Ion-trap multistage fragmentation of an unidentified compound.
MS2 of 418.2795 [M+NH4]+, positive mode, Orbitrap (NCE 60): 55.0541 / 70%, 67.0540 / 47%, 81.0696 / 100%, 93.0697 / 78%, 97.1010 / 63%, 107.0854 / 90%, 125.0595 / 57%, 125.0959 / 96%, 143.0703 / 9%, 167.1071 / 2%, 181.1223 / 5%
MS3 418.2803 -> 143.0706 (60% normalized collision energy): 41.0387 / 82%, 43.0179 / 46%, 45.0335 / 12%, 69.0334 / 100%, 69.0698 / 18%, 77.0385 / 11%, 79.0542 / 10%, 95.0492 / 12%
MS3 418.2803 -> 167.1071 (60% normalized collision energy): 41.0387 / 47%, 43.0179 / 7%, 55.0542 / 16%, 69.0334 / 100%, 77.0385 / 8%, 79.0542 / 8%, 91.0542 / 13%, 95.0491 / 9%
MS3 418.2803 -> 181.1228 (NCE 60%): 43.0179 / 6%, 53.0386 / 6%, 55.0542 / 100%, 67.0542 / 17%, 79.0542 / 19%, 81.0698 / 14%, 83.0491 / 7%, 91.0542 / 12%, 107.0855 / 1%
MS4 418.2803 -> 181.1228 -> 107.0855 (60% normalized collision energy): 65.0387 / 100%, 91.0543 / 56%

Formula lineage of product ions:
C21H40NO7+ -(C14H29NO4)-> C7H11O3+
C21H40NO7+ -(C11H25NO5)-> C10H15O2+
C21H40NO7+ -(C10H23NO5)-> C11H17O2+ -(C3H6O2)-> C8H11+
formula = C21H36O7
np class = Polyketides > Polyethers > Macrotetrolides
smiles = CCC(O)CC1CCC(C(C)C(=O)OC(C)CC2CCC(C(C)C(=O)O)O2)O1
name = Bonactin
